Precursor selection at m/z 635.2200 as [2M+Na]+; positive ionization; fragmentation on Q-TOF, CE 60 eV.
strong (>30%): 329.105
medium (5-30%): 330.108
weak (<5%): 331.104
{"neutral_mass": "306.1150", "formula": "C14H18N4O2S"}
